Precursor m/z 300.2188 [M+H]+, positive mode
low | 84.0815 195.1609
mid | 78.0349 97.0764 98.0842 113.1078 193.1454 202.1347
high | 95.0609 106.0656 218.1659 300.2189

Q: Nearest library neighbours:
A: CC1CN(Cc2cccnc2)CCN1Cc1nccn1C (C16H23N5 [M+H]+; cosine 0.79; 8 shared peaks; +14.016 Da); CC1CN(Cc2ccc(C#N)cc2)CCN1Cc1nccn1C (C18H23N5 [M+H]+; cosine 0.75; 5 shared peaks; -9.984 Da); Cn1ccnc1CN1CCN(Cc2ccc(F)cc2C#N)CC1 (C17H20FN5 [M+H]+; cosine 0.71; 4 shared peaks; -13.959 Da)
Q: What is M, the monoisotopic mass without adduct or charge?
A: 299.2110
Q: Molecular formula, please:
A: C17H25N5
Q: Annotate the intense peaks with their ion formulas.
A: 218.1659 C13H20N3+; 106.0656 C7H8N+; 95.0609 C5H7N2+
Q: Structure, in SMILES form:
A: CC1CN(C(C)c2cccnc2)CCN1Cc1nccn1C
Q: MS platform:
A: Bruker timsTOF Pro 2
Q: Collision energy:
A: 20/40/60 eV combined
Q: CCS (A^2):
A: 169.6
